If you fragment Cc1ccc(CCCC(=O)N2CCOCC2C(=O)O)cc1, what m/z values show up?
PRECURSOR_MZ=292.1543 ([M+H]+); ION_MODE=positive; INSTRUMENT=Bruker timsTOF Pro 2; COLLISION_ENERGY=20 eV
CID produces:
- <5%: 292.155 [C16H22NO4+]
- 5-30%: 86.060 [C4H8NO+] / 105.070 [C8H9+] / 143.086 [C11H11+]
- >30%: 132.066 [C5H10NO3+] / 161.096 [C11H13O+]
